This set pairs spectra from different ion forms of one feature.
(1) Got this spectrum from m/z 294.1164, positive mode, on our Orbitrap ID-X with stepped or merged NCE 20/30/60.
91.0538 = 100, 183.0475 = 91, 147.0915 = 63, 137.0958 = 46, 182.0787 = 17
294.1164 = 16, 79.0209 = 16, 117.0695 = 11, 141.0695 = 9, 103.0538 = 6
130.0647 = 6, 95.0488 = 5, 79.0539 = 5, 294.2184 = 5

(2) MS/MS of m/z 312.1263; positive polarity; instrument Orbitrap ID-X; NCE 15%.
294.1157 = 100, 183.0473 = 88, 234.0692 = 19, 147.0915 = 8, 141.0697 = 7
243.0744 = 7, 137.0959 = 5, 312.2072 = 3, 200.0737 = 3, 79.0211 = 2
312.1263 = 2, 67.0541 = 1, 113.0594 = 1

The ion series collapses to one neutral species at 311.1197 from 294.1164 as [M+H-H2O]+; 311.1190 from 312.1263 as [M+H]+.
{"formula": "C15H21NO4S", "fragments": "from the [M+H]+ precursor, 294.1157 C15H20NO3S+; 200.0737 C9H14NO2S+; 183.0473 C9H11O2S+", "smiles": "CC(C)c1ccc(S(=O)(=O)NC2CCC(C(=O)O)C2)cc1", "name": "rac-(1R,3S)-3-[4-(propan-2-yl)benzenesulfonamido]cyclopentane-1-carboxylic acid"}
